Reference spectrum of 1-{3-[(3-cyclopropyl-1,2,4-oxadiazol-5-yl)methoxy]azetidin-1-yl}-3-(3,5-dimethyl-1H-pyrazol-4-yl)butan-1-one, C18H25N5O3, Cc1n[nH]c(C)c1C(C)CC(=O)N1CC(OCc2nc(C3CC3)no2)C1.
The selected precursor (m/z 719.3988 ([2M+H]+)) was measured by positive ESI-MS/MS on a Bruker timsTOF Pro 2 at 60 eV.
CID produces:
123.092	100
150.103	3
165.103	3
168.114	6
196.107	11
238.118	10
238.131	3
360.203	13
